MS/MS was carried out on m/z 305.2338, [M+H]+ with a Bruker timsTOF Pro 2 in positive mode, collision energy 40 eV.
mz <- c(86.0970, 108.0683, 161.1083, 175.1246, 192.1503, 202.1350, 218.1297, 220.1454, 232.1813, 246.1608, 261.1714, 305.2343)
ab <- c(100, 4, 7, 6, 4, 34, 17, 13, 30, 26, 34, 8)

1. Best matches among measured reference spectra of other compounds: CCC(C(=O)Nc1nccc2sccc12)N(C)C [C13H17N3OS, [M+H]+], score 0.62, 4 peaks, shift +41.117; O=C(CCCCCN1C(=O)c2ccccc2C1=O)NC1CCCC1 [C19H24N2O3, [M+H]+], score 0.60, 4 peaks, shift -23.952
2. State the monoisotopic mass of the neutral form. 304.2263
3. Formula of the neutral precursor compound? C17H28N4O
4. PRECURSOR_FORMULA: C17H29N4O+
5. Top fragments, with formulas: 261.1714 C14H21N4O+, 246.1608 C14H20N3O+, 232.1813 C14H22N3+, 220.1454 C12H18N3O+, 218.1297 C12H16N3O+, 202.1350 C12H16N3+, 161.1083 C10H13N2+, 86.0970 C5H12N+
6. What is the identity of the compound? 2-(dimethylamino)-N-{[1-(pyridin-4-yl)piperidin-4-yl]methyl}butanamide
7. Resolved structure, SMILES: CCC(C(=O)NCC1CCN(c2ccncc2)CC1)N(C)C
